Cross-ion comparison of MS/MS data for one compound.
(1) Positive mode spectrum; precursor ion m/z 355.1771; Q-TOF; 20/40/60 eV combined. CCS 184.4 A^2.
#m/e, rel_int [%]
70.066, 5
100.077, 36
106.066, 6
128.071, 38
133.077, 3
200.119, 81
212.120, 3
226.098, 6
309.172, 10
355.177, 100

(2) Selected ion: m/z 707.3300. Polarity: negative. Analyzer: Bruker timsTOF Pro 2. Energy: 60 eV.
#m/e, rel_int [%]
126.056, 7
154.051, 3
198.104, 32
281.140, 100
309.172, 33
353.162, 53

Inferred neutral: 354.1698 from 355.1771 as [M+H]+; 354.1686 from 707.3300 as [2M-H]-
{"formula": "C19H22N4O3", "fragments": "from the [2M-H]- precursor, 353.162 C19H21N4O3-; 309.172 C18H21N4O-; 281.140 C16H17N4O-; 198.104 C12H12N3-; 126.056 C6H8NO2-", "smiles": "O=C(CN1CCCC1C(=O)O)Nc1cc(C2CC2)nn1-c1ccccc1", "name": "(2R)-1-{[(3-cyclopropyl-1-phenyl-1H-pyrazol-5-yl)carbamoyl]methyl}pyrrolidine-2-carboxylic acid"}
